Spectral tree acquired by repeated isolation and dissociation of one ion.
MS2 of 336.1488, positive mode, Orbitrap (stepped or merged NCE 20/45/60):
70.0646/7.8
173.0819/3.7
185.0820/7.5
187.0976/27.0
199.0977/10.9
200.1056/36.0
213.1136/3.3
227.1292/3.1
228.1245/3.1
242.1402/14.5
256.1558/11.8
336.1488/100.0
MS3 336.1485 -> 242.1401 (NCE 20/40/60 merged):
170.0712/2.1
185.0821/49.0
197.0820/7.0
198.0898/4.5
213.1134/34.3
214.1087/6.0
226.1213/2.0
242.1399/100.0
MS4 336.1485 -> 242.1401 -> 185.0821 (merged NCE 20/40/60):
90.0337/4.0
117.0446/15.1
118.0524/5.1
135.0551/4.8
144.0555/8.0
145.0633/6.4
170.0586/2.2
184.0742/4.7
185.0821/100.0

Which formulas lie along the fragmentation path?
C15H22N5O2S+ -(C2H6O2S)-> C13H16N5+ -(C3H7N)-> C10H9N4+
Question: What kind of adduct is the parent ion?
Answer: [M+H]+
Question: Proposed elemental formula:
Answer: C15H21N5O2S
Question: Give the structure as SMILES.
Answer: Cc1nc(N2CCC(N(C)S(C)(=O)=O)CC2)c2ccncc2n1
